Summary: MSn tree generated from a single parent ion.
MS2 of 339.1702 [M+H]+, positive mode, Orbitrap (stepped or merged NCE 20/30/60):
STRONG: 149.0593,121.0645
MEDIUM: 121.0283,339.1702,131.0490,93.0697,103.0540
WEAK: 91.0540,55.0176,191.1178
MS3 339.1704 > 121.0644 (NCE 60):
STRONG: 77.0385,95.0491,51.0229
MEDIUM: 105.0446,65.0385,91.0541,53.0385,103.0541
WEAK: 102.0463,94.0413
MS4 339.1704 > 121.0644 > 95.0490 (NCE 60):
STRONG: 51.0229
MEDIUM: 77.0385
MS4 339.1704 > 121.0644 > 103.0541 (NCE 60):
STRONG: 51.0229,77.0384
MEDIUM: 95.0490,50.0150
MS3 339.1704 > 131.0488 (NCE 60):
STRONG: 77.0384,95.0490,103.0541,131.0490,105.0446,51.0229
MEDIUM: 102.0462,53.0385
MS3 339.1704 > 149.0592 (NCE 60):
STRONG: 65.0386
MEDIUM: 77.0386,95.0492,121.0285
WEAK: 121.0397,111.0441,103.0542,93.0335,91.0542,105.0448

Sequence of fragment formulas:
C20H23N2O3+ -(C12H14N2O2)-> C8H9O+ -(C2H2)-> C6H7O+
C20H23N2O3+ -(C12H14N2O2)-> C8H9O+ -(H2O)-> C8H7+
C20H23N2O3+ -(C11H16N2O2)-> C9H7O+
C20H23N2O3+ -(C11H14N2O)-> C9H9O2+
Q: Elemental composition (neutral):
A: C20H22N2O3
Q: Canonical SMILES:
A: CCOc1ccccc1C(=O)Nc1ccc(C)c(N2CCCC2=O)c1
